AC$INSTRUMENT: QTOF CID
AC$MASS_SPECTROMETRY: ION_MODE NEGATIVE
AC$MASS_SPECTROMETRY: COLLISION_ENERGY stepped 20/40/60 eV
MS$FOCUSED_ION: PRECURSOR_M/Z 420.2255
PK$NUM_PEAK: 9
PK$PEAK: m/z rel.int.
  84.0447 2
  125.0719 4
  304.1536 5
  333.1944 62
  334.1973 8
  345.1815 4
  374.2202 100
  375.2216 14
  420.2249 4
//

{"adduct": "[M+HCOO]-", "fragments": "374.2202 C19H28N5O3-, 333.1944 C17H25N4O3-, 125.0719 C6H9N2O-", "neutral_losses": "CH2O2 (formic acid from the adduct) to 374.2202", "formula": "C19H29N5O3", "smiles": "CCc1onc(C)c1NC(=O)NC1CCC(N2CCN3C(=O)CCC3C2)C1", "name": "3-(5-ethyl-3-methyl-1,2-oxazol-4-yl)-1-(3-{6-oxo-octahydropyrrolo[1,2-a]pyrazin-2-yl}cyclopentyl)urea"}
